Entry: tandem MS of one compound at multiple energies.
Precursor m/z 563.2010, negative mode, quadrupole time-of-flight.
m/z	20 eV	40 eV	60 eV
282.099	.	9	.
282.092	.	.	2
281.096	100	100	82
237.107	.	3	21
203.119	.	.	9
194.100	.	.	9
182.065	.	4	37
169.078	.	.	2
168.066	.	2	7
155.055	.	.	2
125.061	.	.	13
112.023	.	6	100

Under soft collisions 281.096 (C13H17N2O3S-) leads; under hard collisions 112.023 (C5H6NS-) leads.
Which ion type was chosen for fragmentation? [2M-H]-
Peak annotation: 281.096 C13H17N2O3S-, 237.107 C12H17N2OS-, 125.061 C7H9O2-, 112.023 C5H6NS-
Write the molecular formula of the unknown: C13H18N2O3S
Molecular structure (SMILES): CCc1ncc(C(=O)NC2(C(=O)O)CCCCC2)s1
What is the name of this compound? 1-(2-ethyl-1,3-thiazole-5-amido)cyclohexane-1-carboxylic acid
